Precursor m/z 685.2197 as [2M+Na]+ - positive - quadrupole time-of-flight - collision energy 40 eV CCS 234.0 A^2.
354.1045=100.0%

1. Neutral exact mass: 331.1144
2. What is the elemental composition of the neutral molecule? C14H16F3N3O3
3. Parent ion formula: C28H32F6N6NaO6+
